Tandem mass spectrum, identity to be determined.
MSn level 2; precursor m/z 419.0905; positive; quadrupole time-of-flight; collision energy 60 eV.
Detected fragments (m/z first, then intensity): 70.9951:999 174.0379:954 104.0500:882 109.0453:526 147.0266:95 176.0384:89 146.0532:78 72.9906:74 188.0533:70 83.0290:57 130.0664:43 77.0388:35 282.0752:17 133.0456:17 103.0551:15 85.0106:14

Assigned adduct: [M+H]+. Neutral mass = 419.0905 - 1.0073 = 418.0832 Da.
277 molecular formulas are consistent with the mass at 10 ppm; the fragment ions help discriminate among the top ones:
C17H20F2N2O4S2 -0.1 ppm, 100%
C17H12F2N6O5 -1.2 ppm, 100%
C20H19FN2O3S2 +2.7 ppm, 100%
Candidates C20H19FN2O3S2 and C17H12F2N6O5 explain the spectrum equally; C20H19FN2O3S2 is correct (+2.7 ppm, RDBE 12).
Assign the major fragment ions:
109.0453 C7H6F+, loss of C13H14N2O3S2; fluorobenzyl
104.0500 C7H6N+, loss of C13H14FNO3S2
77.0388 C6H5+, loss of C14H15FN2O3S2; phenyl
Which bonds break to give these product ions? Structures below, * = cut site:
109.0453 *Cc1cccc(F)c1
77.0388 *c1ccccc1
Structure: CN(Cc1cccc(F)c1)C(=O)CS(=O)(=O)Cc1csc(-c2ccccc2)n1 (C20H19FN2O3S2).
Heads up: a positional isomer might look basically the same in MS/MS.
